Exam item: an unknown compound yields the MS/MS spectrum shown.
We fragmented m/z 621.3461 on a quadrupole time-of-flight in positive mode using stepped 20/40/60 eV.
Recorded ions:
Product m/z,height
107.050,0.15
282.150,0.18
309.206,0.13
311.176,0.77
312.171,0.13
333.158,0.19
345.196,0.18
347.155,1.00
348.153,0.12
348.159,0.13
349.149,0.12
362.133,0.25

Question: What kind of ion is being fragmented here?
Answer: [2M+H]+
Question: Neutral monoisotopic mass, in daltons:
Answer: 310.1681
Question: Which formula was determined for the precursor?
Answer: C38H45N4O4+
Question: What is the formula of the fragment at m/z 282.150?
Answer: C18H20NO2+
Question: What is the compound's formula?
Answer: C19H22N2O2
Question: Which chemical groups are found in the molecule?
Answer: phenol; urea; benzene ring
Question: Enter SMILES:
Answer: CC1(C)CN(C(=O)NCc2cccc(O)c2)C1c1ccccc1
